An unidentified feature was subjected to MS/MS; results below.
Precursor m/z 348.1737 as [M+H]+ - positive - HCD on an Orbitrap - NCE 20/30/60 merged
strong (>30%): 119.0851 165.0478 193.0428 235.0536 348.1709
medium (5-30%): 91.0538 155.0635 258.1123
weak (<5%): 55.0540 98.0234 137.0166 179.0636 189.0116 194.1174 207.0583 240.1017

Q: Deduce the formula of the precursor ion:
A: C18H26N3O2S+
Q: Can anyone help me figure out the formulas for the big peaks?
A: 235.0536 C11H11N2O2S+, 193.0428 C9H9N2OS+, 165.0478 C8H9N2S+
Q: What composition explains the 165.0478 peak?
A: C8H9N2S+
Q: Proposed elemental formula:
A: C18H25N3O2S
Q: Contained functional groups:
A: amide, lactam, thioether, pyridine
Q: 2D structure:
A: CCN1C(=O)C(CC(=O)NC2CCCCCC2)Sc2ncccc21
Q: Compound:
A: N-CYCLOHEPTYL-2-{1-ETHYL-2-OXO-1H,2H,3H-PYRIDO[2,3-B][1,4]THIAZIN-3-YL}ACETAMIDE
